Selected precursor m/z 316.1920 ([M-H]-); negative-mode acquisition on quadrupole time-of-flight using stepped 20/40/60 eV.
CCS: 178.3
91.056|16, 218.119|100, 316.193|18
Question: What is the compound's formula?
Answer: C19H27NO3
Question: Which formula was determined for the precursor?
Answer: C19H26NO3-
Question: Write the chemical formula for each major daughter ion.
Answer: 218.119 C13H16NO2-, 91.056 C7H7-
Question: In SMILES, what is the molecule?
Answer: O=C(CC1(O)CCCCC1)NC1(c2ccccc2)CCOCC1
Question: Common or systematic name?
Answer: 2-(1-hydroxycyclohexyl)-N-(4-phenyloxan-4-yl)acetamide
